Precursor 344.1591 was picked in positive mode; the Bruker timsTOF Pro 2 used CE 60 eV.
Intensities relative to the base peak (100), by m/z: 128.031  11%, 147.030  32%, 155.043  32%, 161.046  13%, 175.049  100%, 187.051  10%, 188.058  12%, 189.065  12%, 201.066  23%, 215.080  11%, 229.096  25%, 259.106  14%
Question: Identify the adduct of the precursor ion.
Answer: [M+H]+
Question: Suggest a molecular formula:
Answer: C16H20F3N3O2
Question: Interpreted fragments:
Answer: 259.106 C12H14F3N2O+; 229.096 C13H13N2O2+; 189.065 C8H8F3N2+; 147.030 C6H4F3N+
Question: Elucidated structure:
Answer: NC(=O)C1CCOC1C1CCN(c2ccnc(C(F)(F)F)c2)CC1
